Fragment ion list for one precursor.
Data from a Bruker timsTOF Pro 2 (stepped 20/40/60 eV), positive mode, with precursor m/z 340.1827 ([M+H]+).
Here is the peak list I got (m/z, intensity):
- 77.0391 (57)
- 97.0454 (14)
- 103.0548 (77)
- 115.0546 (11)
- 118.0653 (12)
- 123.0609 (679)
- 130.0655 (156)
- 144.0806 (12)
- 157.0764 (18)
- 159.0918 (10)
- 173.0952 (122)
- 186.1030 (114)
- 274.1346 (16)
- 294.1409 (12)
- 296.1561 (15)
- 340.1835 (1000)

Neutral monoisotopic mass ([M+H]+): 340.1827 - 1.0073 = 339.1754 Da
Formula: C20H22FN3O, +2.2 ppm, RDBE 11 (one of 32 candidates at 10 ppm).
Given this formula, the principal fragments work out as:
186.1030 C11H12N3+, loss of C9H11FO
123.0609 C8H8F+, loss of C12H15N3O
103.0548 C8H7+, loss of C12H16FN3O
77.0391 C6H5+, loss of C14H18FN3O; phenyl
Interpreted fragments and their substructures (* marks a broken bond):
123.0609 *Cc1cccc(C)c1F
103.0548 *Cc1cccc(C)c1*
77.0391 *c1ccccc1*
Structure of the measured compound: 2-(5-{[(2-fluoro-3-methylphenyl)methyl]amino}-3-(2-methylphenyl)-1H-pyrazol-1-yl)ethan-1-ol, C20H22FN3O, Cc1ccccc1-c1cc(NCc2cccc(C)c2F)n(CCO)n1.
Isomeric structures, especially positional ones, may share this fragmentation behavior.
